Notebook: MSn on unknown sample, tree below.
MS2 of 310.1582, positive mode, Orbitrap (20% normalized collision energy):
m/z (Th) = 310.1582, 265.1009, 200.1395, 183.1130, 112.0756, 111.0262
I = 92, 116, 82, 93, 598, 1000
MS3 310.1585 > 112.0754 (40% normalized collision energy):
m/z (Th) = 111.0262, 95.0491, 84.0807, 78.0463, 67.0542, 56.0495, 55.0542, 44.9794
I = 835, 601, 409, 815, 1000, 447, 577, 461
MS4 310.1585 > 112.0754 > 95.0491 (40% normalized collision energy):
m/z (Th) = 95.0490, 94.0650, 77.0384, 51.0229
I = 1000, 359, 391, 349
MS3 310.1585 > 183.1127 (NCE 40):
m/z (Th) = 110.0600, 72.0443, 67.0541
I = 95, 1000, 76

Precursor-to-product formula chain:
C15H24N3O2S+ -(C9H14N2OS)-> C6H10NO+ -(H3N)-> C6H7O+
C15H24N3O2S+ -(C6H9NS)-> C9H15N2O2+
adduct: [M+H]+
formula: C15H23N3O2S
smiles: Cc1ccc(CNC(=O)C2CCN(C(=O)N(C)C)CC2)s1
